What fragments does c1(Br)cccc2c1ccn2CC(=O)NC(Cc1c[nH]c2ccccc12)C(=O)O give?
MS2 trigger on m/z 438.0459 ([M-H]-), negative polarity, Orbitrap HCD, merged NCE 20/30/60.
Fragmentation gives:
S (above 30% of base peak) at m/z 78.918 [Br-] / 116.050 [C8H6N-] / 193.959 [C8H5BrN-] / 203.081 [C11H11N2O2-] / 438.044 [C21H17BrN3O3-].
M (5-30%) at m/z 41.998 [CNO-] / 74.024 [C2H4NO2-] / 142.065 [C10H8N-] / 159.091 [C10H11N2-] / 250.981 [C10H8BrN2O-] / 308.986 [C12H10BrN2O3-] / 394.054 [C20H17BrN3O-].
